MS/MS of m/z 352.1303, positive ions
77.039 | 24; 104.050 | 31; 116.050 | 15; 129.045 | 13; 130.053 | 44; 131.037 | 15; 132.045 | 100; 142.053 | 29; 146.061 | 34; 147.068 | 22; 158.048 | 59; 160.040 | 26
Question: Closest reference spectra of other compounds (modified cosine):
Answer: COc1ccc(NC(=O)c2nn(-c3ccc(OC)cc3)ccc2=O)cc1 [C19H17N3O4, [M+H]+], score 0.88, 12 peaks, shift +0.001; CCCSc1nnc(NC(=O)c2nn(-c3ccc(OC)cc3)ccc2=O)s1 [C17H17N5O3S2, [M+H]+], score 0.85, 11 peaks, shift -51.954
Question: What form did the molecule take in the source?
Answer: [M+H]+
Question: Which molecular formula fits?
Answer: C19H17N3O4
Question: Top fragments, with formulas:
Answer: 158.048 C9H6N2O+, 132.045 C8H6NO+, 104.050 C7H6N+
Question: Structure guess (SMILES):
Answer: c1(NC(=O)c2nn(-c3ccc(OC)cc3)ccc2=O)ccccc1OC
Question: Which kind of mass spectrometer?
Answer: Bruker timsTOF Pro 2
Question: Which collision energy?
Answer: 60 eV
Question: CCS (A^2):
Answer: 182.5
